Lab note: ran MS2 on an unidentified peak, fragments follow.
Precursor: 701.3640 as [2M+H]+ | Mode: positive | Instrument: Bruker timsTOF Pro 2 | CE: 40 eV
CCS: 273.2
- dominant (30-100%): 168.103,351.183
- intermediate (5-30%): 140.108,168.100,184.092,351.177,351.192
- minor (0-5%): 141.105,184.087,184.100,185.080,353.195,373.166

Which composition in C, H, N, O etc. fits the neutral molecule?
C17H26N4O2S
Identify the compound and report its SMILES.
O=C(CN1CCCCCCC1=O)Nc1ncc(C2CCNCC2)s1
